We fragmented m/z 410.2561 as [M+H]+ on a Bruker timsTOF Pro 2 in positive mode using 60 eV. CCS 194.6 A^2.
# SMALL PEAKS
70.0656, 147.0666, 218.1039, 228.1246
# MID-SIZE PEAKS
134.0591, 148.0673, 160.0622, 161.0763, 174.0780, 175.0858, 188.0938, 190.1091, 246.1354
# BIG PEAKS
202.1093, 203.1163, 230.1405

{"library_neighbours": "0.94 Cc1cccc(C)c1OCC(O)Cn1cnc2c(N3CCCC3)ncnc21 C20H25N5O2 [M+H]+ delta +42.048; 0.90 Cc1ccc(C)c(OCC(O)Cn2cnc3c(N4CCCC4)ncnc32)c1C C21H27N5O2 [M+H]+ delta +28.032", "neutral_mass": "409.2478", "candidate_formulas": "C20H40FNO2S2 (+0.9 ppm), C23H31N5O2 (+2.6 ppm), C15H35N7O4S (+4.2 ppm); 39 CHNOPSFCl formulas within 10 ppm", "formula": "C23H31N5O2", "smiles": "Cc1cc(C(C)(C)C)ccc1OCC(O)Cn1cnc2c(N3CCCC3)ncnc21"}
